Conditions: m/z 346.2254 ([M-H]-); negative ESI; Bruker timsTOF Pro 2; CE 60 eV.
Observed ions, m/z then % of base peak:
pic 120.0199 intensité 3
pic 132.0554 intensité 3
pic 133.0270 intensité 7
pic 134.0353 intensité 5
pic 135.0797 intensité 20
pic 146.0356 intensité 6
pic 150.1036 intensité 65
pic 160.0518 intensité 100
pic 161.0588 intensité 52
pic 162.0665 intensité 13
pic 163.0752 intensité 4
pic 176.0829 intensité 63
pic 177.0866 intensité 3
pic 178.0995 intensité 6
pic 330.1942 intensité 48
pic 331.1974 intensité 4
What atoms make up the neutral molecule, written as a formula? C18H29N5O2
In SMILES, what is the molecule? CC(C)(C)c1ncc(NC(=O)N2CCN(C3CCOCC3)CC2)cn1
